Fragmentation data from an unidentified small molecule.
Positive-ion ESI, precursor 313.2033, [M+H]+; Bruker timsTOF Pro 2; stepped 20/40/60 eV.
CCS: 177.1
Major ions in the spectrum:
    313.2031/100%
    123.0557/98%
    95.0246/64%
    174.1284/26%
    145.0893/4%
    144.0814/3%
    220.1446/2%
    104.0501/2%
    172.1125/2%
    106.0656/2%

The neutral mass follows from [M+H]+ as 313.2033 - 1.0073 = 312.1960 Da.
Even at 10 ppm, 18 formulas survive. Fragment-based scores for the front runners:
C15H25FN4O2 -0.4 ppm, 98%
C16H29N2O2P -2.1 ppm, 97%
C18H24N4O +3.2 ppm, 100%
C15H28N4OS -7.6 ppm, 98%
Coverage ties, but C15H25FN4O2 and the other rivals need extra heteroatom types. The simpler C18H24N4O is right (+3.2 ppm; RDBE 9).
The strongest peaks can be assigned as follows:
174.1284 C12H16N+, loss of C6H9N3O
145.0893 C10H11N+, loss of C8H14N3O
123.0557 C6H7N2O+, loss of C12H18N2
95.0246 C4H3N2O+, loss of C14H22N2
Fragments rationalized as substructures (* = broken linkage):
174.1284 *CC1CCN(c2ccccc2)CC1
145.0893 *CCN(CC*)c1ccccc1
123.0557 *C(=O)c1cnn(CC)c1
95.0246 *C(=O)c1cnn(*)c1
The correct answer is 1-ethyl-N-[(1-phenylpiperidin-4-yl)methyl]-1H-pyrazole-4-carboxamide, C18H24N4O, SMILES CCn1cc(C(=O)NCC2CCN(c3ccccc3)CC2)cn1.
